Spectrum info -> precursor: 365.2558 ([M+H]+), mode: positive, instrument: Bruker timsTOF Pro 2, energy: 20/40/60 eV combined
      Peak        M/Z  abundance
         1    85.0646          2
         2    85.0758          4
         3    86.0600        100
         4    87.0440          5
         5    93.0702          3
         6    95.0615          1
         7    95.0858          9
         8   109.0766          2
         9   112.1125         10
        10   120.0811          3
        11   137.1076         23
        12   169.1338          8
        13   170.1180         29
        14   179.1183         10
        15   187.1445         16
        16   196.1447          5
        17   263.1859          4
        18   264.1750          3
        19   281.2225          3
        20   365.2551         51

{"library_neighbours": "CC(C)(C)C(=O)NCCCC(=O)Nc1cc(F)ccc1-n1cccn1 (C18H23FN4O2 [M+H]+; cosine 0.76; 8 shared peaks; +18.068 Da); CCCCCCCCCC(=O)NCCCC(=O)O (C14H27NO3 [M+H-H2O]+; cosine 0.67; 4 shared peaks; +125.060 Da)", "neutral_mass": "364.2474", "candidate_formulas": "C19H32N4O3 (+3.0 ppm), C17H34F2N4S (+3.6 ppm), C14H33ClN8O (+5.3 ppm), C18H36O7 (+6.6 ppm); 19 CHNOPSFCl formulas within 10 ppm", "formula": "C19H32N4O3", "fragments": "187.1445 C9H19N2O2+; 179.1183 C10H15N2O+; 170.1180 C9H16NO2+; 169.1338 C9H17N2O+; 137.1076 C8H13N2+; 112.1125 C7H14N+; 95.0858 C7H11+; 86.0600 C4H8NO+", "smiles": "Cc1nc(C2(NC(=O)CCCNC(=O)C(C)(C)C)CCCCCC2)no1", "name": "4-(2,2-dimethylpropanamido)-N-[1-(5-methyl-1,2,4-oxadiazol-3-yl)cycloheptyl]butanamide"}
